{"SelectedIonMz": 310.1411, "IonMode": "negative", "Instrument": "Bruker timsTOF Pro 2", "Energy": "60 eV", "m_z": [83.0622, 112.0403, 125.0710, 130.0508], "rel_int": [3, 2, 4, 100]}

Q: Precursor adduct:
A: [M-H]-
Q: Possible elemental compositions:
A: C10H17F4N7 (+0.7 ppm), C14H21N3O5 (+0.8 ppm), C17H26ClNS (+3.0 ppm), C14H24ClF2NO2 (+6.5 ppm); 27 CHNOPSFCl formulas within 10 ppm
Q: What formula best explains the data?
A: C14H21N3O5
Q: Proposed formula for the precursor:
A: C14H20N3O5-
Q: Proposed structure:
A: CCCc1noc(CCCC(=O)N2CCOC(C(=O)O)C2)n1
